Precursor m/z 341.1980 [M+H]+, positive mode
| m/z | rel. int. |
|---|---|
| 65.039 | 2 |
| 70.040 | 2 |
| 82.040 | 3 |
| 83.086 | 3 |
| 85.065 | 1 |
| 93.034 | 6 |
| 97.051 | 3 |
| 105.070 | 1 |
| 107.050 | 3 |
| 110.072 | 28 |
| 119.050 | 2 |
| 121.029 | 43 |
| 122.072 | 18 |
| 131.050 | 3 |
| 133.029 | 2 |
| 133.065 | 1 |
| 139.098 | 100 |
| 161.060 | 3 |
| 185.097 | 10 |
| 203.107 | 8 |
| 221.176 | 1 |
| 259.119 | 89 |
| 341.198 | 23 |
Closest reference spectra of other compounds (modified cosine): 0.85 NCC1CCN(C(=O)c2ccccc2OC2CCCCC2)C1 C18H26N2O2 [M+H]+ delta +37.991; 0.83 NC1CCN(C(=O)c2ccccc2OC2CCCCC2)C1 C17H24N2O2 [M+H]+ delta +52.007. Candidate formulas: C12H24N10S (+0.3 ppm), C19H24N4O2 (+2.3 ppm), C18H29ClN2O2 (-3.0 ppm), C19H32OS2 (+3.7 ppm); 37 CHNOPSFCl formulas within 10 ppm. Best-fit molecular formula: C19H24N4O2. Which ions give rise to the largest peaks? 259.119 C13H15N4O2+, 139.098 C6H11N4+, 122.072 C6H8N3+, 121.029 C7H5O2+, 110.072 C5H8N3+. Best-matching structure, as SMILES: O=C(NCc1nncn1C1CC1)c1ccccc1OC1CCCCC1. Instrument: Bruker timsTOF Pro 2. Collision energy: 20/40/60 eV combined. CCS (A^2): 185.9.
